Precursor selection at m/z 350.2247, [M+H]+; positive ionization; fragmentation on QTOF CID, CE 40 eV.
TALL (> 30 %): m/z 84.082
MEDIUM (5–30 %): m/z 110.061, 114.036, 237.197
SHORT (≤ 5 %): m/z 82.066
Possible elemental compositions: C21H32ClNO (+0.5 ppm), C19H28FN3O2 (+2.5 ppm), C14H26F3N7 (-7.9 ppm), C24H28FN (-9.0 ppm); 22 CHNOPSFCl formulas within 10 ppm. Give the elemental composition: C19H28FN3O2. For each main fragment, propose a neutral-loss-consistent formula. 114.036 C5H5FNO+, 84.082 C5H10N+. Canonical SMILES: C1CN(C(=O)NCC2CCCC(C)C2)CCC1Oc1ncccc1F. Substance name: 4-[(3-fluoropyridin-2-yl)oxy]-N-[(3-methylcyclohexyl)methyl]piperidine-1-carboxamide.
